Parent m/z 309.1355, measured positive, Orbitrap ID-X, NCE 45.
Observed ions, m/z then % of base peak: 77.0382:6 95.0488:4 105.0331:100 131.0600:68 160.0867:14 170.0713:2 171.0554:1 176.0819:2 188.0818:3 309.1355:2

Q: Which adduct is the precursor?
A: [M+H]+
Q: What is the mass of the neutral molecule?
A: 308.1273
Q: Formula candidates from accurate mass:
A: C10H21F4N2O2P (+1.8 ppm), C8H18FN8O2P (+2.6 ppm), C17H16N4O2 (+2.9 ppm), C16H21ClN2O2 (-3.0 ppm), C9H20F4N4OS (-3.8 ppm); 19 CHNOPSFCl formulas within 5 ppm
Q: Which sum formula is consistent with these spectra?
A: C17H16N4O2
Q: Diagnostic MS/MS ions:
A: 105.0331 = benzoyl; 77.0382 = phenyl
Q: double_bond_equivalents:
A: 12
Q: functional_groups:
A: amide; benzene ring; imidazole
Q: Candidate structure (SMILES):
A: NC(=O)Cn1c(CNC(=O)c2ccccc2)nc2ccccc21
